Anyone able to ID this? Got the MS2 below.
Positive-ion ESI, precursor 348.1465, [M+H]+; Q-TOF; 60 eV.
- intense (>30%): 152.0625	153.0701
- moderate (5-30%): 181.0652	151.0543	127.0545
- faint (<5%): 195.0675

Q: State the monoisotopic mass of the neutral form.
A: 347.1382
Q: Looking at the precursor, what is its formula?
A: C19H18N5O2+
Q: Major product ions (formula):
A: 181.0652 C13H9O+; 153.0701 C12H9+; 152.0625 C12H8+
Q: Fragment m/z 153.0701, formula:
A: C12H9+
Q: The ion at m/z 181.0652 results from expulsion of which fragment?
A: C6H9N5O
Q: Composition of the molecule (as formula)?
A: C19H17N5O2
Q: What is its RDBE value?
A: 14
Q: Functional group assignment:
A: amide, benzene ring
Q: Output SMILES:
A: NC(=O)c1cn(C2CN(C(=O)c3ccccc3-c3ccccc3)C2)nn1
